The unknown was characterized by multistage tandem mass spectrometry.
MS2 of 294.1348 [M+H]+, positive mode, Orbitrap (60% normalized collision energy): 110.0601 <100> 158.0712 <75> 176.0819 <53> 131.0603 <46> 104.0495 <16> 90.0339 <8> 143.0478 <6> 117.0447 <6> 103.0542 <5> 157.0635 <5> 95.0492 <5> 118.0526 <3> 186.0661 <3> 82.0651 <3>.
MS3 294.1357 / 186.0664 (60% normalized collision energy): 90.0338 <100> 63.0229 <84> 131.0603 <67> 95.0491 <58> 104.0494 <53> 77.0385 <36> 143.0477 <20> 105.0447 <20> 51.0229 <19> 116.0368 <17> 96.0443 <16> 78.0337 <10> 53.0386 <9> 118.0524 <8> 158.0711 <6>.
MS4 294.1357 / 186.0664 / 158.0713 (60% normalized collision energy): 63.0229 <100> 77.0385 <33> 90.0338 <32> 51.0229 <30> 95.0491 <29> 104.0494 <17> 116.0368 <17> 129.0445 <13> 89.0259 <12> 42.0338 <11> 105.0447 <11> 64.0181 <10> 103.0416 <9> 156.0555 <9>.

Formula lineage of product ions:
C16H16N5O+, minus C6H8N2 gives C10H8N3O+, minus CO gives C9H8N3+
Q: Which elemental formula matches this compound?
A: C16H15N5O
Q: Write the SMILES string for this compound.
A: Cc1cc(NC(=O)c2cncc(-c3cnn(C)c3)c2)ccn1
